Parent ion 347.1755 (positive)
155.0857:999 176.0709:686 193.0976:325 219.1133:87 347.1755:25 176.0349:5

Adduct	[M+H]+
Formula	C22H22N2O2
Fragments	193.0976 C10H13N2O2+, 176.0709 C10H10NO2+, 155.0857 C12H11+
Smiles	CC(=O)Nc1ccc(C)c(C(=O)NC(C)c2cccc3ccccc23)c1
Name	PLpro inhibitor
Instrument	Orbitrap ID-X
Collision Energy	15% (normalized)
